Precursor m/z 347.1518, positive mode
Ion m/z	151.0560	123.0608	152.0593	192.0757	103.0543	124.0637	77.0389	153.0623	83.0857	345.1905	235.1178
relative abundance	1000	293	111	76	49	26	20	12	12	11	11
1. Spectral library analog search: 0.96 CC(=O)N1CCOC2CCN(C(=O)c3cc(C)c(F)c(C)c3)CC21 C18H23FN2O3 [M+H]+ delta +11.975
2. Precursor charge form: [M+H]+
3. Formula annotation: C17H19FN4O3
4. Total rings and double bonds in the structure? 10
5. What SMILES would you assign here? Cc1cc(C(=O)N2CCC(n3cc(C(=O)O)nn3)CC2)cc(C)c1F
6. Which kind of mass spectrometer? Bruker timsTOF Pro 2
7. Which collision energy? 40 eV
8. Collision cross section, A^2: 182.5
